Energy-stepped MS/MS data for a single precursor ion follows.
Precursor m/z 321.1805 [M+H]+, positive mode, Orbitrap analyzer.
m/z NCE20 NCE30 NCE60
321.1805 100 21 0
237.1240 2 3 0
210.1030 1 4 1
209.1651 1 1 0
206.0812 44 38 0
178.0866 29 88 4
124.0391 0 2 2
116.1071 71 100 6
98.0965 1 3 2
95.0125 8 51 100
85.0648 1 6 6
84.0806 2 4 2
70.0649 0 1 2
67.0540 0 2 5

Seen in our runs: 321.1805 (C17H25N2O4+) tops the low-energy scan, 95.0125 (C5H3O2+) tops the high-energy scan.
Base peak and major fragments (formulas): 206.0812 C11H12NO3+; 178.0866 C10H12NO2+; 116.1071 C6H14NO+; 95.0125 C5H3O2+
What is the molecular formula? C17H24N2O4
Annotated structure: C1CC(C(=O)N(C)CC2CCCO2)CCN1C(=O)c1ccoc1
